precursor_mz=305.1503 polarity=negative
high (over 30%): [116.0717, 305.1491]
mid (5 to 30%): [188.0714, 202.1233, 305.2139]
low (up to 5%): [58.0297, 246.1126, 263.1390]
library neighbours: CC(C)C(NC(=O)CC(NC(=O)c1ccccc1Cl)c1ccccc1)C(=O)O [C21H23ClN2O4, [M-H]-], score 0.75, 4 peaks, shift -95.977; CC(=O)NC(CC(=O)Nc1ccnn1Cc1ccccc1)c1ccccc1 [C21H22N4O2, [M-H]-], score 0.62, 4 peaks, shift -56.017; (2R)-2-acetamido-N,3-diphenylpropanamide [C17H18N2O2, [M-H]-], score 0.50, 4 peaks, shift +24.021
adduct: [M-H]-
formula: C16H22N2O4
precursor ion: C16H21N2O4-
smiles: c1ccc(CC(NC(C)=O)C(=O)NC(C(=O)O)C(C)C)cc1
name: acetyl-phenylalanylvaline
instrument: Orbitrap ID-X
collision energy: 20% (normalized)
